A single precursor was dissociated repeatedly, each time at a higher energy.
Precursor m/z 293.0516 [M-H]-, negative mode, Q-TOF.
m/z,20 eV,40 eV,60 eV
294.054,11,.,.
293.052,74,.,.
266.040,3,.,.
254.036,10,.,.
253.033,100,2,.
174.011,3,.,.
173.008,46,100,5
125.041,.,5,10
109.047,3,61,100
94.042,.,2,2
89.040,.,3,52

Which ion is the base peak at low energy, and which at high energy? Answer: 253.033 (C10H8FN3O2S-) and 109.047 (C7H6F-), respectively.
Product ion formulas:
253.033 C10H8FN3O2S-; 173.008 C7H6FO2S-; 109.047 C7H6F-
Elemental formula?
C12H11FN4O2S
Annotated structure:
Cc1cc(F)cc(S(=O)(=O)Nc2cnn(CC#N)c2)c1
Proposed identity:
N-[1-(cyanomethyl)-1H-pyrazol-4-yl]-3-fluoro-5-methylbenzene-1-sulfonamide
